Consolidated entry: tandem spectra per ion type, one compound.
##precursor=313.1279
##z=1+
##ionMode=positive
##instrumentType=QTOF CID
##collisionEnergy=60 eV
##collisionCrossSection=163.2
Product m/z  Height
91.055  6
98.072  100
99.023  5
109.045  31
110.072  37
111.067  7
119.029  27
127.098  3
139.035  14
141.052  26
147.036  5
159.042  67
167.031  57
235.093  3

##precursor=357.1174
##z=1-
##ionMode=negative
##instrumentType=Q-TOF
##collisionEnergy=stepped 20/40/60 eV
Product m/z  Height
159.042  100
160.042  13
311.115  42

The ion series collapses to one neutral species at 312.1206 from 313.1279 as [M+H]+, 312.1192 from 357.1174 as [M+HCOO]-.
Molecular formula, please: C14H15F3N4O. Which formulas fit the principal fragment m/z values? from the [M+H]+ precursor, 167.031 C9H5F2O+, 159.042 C8H6F3+, 110.072 C5H8N3+, 109.045 C7H6F+, 98.072 C4H8N3+. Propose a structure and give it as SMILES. Cc1nnc(CNC(=O)Cc2cccc(C(F)(F)F)c2)n1C.
